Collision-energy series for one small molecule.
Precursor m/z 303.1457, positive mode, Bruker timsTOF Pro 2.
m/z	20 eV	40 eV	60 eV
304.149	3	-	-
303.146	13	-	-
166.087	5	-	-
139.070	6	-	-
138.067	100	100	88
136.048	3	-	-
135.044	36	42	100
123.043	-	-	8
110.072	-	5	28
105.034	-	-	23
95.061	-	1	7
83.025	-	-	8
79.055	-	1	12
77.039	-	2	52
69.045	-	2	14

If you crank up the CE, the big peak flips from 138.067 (C6H8N3O+) to 135.044 (C8H7O2+).
Adduct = [M+H]+
Formula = C15H18N4O3
Smiles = Cc1cc(NC(=O)N(C)Cc2ccc3c(c2)OCO3)n(C)n1
